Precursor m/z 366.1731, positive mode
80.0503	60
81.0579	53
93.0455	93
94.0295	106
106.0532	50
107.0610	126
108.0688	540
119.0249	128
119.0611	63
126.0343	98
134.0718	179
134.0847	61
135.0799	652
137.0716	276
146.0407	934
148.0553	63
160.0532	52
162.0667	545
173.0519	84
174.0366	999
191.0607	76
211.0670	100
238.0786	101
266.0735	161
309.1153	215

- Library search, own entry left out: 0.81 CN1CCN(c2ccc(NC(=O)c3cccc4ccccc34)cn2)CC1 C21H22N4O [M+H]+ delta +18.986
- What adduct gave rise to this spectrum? [M+H]+
- What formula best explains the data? C20H20FN5O
- Main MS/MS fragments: 309.1153 C17H14FN4O+, 174.0366 C10H5FNO+, 162.0667 C8H8N3O+, 146.0407 C9H5FN+, 134.0718 C7H8N3+
- Best-matching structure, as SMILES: c1cnc2c(F)cc(C(=O)Nc3ccc(N4CCN(C)CC4)nc3)cc2c1
- Instrument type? Bruker timsTOF Pro 2
- CE: 60 eV
- CCS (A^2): 197.7
